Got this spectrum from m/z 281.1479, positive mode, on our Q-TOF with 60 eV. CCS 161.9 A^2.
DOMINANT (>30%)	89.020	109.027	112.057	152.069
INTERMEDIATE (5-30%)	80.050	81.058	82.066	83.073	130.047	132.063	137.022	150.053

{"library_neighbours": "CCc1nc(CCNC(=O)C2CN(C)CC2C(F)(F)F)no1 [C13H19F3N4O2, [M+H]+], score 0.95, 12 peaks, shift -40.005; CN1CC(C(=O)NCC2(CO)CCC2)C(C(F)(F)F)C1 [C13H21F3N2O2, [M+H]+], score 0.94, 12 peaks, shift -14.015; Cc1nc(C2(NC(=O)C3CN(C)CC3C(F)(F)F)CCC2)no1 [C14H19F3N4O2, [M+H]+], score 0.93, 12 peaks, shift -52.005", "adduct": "[M+H]+", "neutral_mass": "280.1399", "formula": "C12H19F3N2O2", "fragments": "152.069 C6H9F3N+; 150.053 C6H7F3N+; 137.022 C5H4F3O+; 109.027 C4H4F3+; 89.020 C4H3F2+", "groups": "amide; alcohol; tertiary amine; pyrrolidine; trifluoromethyl", "smiles": "CN1CC(C(=O)NCC2(O)CCC2)C(C(F)(F)F)C1", "name": "(3S,4S)-N-[(1-hydroxycyclobutyl)methyl]-1-methyl-4-(trifluoromethyl)pyrrolidine-3-carboxamide"}
